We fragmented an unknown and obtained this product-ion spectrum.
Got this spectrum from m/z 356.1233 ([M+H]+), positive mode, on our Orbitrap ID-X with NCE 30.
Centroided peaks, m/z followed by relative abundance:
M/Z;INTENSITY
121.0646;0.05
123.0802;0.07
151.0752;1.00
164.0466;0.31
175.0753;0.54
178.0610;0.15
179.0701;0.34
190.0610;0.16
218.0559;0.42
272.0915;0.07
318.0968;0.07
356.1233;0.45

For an [M+H]+ ion, the uncharged species has mass 356.1233 - 1.0073 = 355.1160 Da.
There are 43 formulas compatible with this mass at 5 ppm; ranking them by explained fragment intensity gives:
C13H18ClN7O3 +0.2 ppm, 98%
C12H18N7O4P +0.7 ppm, 98%
C11H14FN9O4 +2.1 ppm, 98%
C18H17N3O5 -2.2 ppm, 98%
Equal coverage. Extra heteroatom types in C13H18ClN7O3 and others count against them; C18H17N3O5 stands (-2.2 ppm, RDBE 12).
What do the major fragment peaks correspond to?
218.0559 C10H8N3O3+, loss of C8H10O2
190.0610 C9H8N3O2+, loss of C9H10O3
179.0701 C10H11O3+, loss of C8H7N3O2
178.0610 C8H8N3O2+, loss of C10H10O3
151.0752 C9H11O2+, loss of C9H7N3O3
Substructure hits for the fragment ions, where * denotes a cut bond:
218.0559 *C(=O)Cn1cccc(-c2nc(C)no2)c1=O
190.0610 *Cn1cccc(-c2nc(C)no2)c1=O
179.0701 *CC(=O)c1cc(OC)ccc1OC
178.0610 *n1cccc(-c2nc(C)no2)c1=O
This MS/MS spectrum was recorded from n1(CC(=O)c2cc(OC)ccc2OC)cccc(-c2nc(C)no2)c1=O, which has the formula C18H17N3O5.
